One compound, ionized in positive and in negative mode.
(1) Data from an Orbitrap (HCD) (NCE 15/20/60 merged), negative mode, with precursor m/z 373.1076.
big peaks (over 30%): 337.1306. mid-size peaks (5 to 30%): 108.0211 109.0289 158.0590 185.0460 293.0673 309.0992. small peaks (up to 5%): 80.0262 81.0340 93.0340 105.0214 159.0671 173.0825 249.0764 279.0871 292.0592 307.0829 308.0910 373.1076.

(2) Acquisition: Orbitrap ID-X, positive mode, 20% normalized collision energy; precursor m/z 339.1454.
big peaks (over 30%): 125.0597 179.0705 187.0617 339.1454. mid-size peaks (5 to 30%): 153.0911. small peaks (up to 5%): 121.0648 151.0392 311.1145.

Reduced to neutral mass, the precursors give 338.1382 from 373.1076 as [M+Cl]-; 338.1381 from 339.1454 as [M+H]+.
{"formula": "C18H18N4O3", "fragments": "from the [M+Cl]- precursor, 337.1306 C18H17N4O3-; 309.0992 C16H13N4O3-; 293.0673 C15H9N4O3-; 185.0460 C9H5N4O-; 158.0590 C8H6N4-", "smiles": "CCOc1ccc(C(=O)Nc2cccc(-c3ncn[nH]3)c2)cc1OC"}
